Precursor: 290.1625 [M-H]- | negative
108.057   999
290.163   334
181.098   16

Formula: C14H21N5O2
Fragments: 108.057 C5H6N3-
Rdbe: 7
Groups: amide; lactam
Smiles: CC1CC(=O)NC(C(=O)NCCn2cnnc2C2CC2)C1
Instrument: Bruker timsTOF Pro 2
Collision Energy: 20 eV
Ccs: 175.7
